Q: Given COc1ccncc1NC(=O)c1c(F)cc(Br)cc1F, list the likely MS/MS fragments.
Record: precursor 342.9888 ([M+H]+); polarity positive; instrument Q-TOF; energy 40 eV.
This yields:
m/z: 218.9259 126.0556 342.9892 111.0319 137.0354 151.0509 310.9619 123.0559 107.0366 95.0604 79.0418 124.0630 279.9634 136.0275 299.9706 307.9601
Int.: 100 47 45 30 23 22 16 10 7 7 6 6 6 5 4 4
label: [C7H2BrF2O+] - [C13H10BrF2N2O2+] - [C6H5N2O2+] [C7H7N2O2+] [C12H6BrF2N2O+] - [C6H5NO+] [C5H7N2+] [C5H5N+] [C6H8N2O+] [C11H6BrFN2O+] [C6H4N2O2+] [C11H7BrF2N2O+] [C12H6BrFN2O2+]
CCS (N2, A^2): 167.2
